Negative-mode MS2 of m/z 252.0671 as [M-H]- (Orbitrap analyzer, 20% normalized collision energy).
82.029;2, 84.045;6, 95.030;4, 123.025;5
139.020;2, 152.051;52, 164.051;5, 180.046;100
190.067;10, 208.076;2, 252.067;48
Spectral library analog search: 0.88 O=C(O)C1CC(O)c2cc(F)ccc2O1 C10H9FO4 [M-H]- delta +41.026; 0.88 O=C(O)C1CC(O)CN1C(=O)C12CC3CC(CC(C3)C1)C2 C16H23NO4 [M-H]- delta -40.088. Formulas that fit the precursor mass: C7H13ClFN5O2 (+0.8 ppm), C8H17ClN3O2P (-1.2 ppm), C9H17Cl2N3O (-1.9 ppm), C12H12FNO4 (-2.6 ppm), C13H13F2NS (+2.8 ppm); 11 CHNOPSFCl formulas within 5 ppm. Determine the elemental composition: C12H12FNO4. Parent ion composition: C12H11FNO4-. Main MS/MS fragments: 190.067 C11H9FNO-; 123.025 C7H4FO-; 84.045 C4H6NO-. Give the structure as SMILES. O=C(O)C1CC(O)CN1C(=O)c1ccc(F)cc1.
